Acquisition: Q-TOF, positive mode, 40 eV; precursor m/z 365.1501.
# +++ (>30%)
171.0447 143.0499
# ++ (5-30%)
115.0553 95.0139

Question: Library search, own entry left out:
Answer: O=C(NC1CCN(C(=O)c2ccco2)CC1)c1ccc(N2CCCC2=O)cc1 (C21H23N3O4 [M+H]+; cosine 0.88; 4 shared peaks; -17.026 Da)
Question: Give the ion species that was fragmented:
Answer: [M+H]+
Question: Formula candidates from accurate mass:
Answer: C21H20N2O4 (+1.4 ppm), C9H23F3N8S2 (-3.0 ppm), C11H18F6N6O (-5.0 ppm); 99 CHNOPSFCl formulas within 10 ppm
Question: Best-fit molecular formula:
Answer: C21H20N2O4
Question: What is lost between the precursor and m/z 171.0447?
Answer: C10H14N2O2
Question: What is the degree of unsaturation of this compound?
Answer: 13
Question: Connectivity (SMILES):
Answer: c1(C(=O)NC2CCN(C(=O)c3ccco3)CC2)cc(O)c2ccccc2c1
